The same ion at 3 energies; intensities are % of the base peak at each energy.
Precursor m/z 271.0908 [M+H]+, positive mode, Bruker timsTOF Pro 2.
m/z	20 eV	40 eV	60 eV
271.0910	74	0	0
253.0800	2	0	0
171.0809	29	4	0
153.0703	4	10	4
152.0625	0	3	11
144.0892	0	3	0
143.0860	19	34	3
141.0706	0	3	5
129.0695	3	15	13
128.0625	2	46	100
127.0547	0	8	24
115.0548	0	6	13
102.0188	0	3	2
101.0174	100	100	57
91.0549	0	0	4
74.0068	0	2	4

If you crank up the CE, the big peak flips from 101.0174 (C3H5N2S+) to 128.0625 (C10H8+).
Fragments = 171.0809 C12H11O+; 152.0625 C12H8+; 143.0860 C11H11+; 128.0625 C10H8+; 127.0547 C10H7+; 115.0548 C9H7+; 101.0174 C3H5N2S+
Formula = C15H14N2OS
Smiles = c1cccc2c1C1(CC2)CC1C(=O)Nc1nccs1
